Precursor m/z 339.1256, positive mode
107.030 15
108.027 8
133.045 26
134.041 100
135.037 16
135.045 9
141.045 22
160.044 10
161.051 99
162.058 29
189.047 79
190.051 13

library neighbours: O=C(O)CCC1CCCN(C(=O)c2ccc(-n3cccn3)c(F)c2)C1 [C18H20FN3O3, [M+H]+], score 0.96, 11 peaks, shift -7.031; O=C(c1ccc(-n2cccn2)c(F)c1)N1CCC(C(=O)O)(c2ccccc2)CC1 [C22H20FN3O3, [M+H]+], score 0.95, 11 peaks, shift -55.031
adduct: [M+H]+
candidate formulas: C18H15FN4O2 (+1.2 ppm), C13H15F5N4O (+5.1 ppm), C18H24ClO2P (-5.7 ppm), C18H20F2O2S (+9.2 ppm); 72 CHNOPSFCl formulas within 10 ppm
formula: C18H15FN4O2
fragments: 189.047 C10H6FN2O+, 161.051 C9H6FN2+, 160.044 C9H5FN2+, 141.045 C9H5N2+, 107.030 C7H4F+
rdbe: 13
groups: amide; benzene ring; pyrazole; aryl fluoride
smiles: NC(=O)Cc1ccc(NC(=O)c2ccc(-n3cccn3)c(F)c2)cc1
instrument: Bruker timsTOF Pro 2
collision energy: 60 eV
ccs: 170.3
